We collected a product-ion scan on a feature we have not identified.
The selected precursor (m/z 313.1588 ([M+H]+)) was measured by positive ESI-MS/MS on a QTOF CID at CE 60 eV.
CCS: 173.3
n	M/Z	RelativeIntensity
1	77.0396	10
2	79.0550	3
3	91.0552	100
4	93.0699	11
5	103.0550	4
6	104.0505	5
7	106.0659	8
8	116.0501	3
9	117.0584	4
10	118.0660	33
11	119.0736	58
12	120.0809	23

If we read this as [M+H]+, the neutral should be 313.1588 - 1.0073 = 312.1515 Da.
Q: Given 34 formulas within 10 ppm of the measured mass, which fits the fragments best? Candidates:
C15H22ClFN4 -0.6 ppm, 100%
C13H18F2N6O +1.6 ppm, 100%
C15H24N2O3S +2.4 ppm, 100%
C16H17FN6 +5.3 ppm, 100%
C12H20N6O4 -9.9 ppm, 100%
Peak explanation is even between C15H24N2O3S and C16H17FN6. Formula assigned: C15H24N2O3S (+2.4 ppm, RDBE 5).
Observed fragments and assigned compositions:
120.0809 C8H10N+, loss of C7H15NO3S
119.0736 C8H9N+, loss of C7H16NO3S
118.0660 C8H8N+, loss of C7H17NO3S
117.0584 C8H7N+, loss of C7H18NO3S
106.0659 C7H8N+, loss of C8H17NO3S
104.0505 C7H6N+, loss of C8H19NO3S
93.0699 C7H9+, loss of C8H16N2O3S
91.0552 C7H7+, loss of C8H18N2O3S; benzyl/tropylium
77.0396 C6H5+, loss of C9H20N2O3S; phenyl
Assign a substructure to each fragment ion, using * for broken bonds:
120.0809 *Cc1ccc(C)c(N*)c1
119.0736 *Cc1ccc(C)c(N*)c1
118.0660 *Cc1ccc(C)c(N*)c1
117.0584 *Cc1ccc(C)c(N*)c1
ID: C(C)CS(=O)(=O)Nc1cc(CN2CCOCC2)ccc1C  FORMULA: C15H24N2O3S
